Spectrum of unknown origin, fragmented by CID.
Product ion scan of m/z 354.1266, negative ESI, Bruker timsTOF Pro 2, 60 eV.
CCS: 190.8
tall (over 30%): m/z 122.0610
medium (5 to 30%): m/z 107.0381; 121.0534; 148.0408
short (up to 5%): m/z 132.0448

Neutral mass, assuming [M-H]-: 354.1266 + 1.0073 = 355.1339 Da.
Elemental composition C19H18FN3O3 (+1.8 ppm, RDBE 12), picked from 74 formulas within 10 ppm.
Annotated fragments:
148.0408 C8H6NO2-, loss of C11H11FN2O
132.0448 C8H6NO-, loss of C11H11FN2O2
122.0610 C7H8NO-, loss of C12H9FN2O2
121.0534 C7H7NO-, loss of C12H10FN2O2
107.0381 C6H5NO-, loss of C13H12FN2O2
Fragment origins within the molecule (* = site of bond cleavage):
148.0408 *C(=O)Nc1ccc(C)cc1O
132.0448 *C(=O)Nc1ccc(C)cc1*
122.0610 *Nc1ccc(C)cc1O
121.0534 *Nc1ccc(C)cc1O
Spectrum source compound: Cc1ccc(NC(=O)CCCc2nc(-c3ccc(F)cc3)no2)c(O)c1, C19H18FN3O3.
